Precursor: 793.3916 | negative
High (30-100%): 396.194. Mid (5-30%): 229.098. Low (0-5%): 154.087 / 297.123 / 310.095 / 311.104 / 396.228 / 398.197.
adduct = [2M-H]-
formula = C22H27N3O4
precursor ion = C44H53N6O8-
smiles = C1C(=O)N(C(C)(C)C)CC1C(=O)Nc1cccc(-c2cc(OC)cc(OC)c2)n1
name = 1-tert-butyl-N-[6-(3,5-dimethoxyphenyl)pyridin-2-yl]-5-oxopyrrolidine-3-carboxamide
instrument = Bruker timsTOF Pro 2
collision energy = 60 eV
ccs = 282.9
